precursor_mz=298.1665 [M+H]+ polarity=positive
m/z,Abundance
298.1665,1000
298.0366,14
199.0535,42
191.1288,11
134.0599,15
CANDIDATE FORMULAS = C16H19N5O (+0.9 ppm), C16H27NS2 (+2.5 ppm), C13H20FN5O2 (-3.0 ppm), C14H24N3O2P (-4.7 ppm); 8 CHNOPSFCl formulas within 5 ppm
FORMULA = C16H19N5O
GROUPS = amide, pyridine, piperidine
SMILES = O=C(c1ccccn1)N1CCC(c2nnc3n2CCC3)CC1
INSTRUMENT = Orbitrap ID-X
COLLISION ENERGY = NCE 20
